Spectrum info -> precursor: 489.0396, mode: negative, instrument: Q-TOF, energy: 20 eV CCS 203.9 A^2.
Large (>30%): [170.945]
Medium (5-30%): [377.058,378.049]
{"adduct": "[M+HCOO]-", "neutral_mass": "444.0433", "formula": "C19H17BrN4O4", "precursor_ion": "C20H18BrN4O6-", "fragments": "170.945 C6H4BrO-", "smiles": "COC(=O)C(CNC(=O)c1cccc(-n2cccn2)n1)Oc1ccc(Br)cc1"}
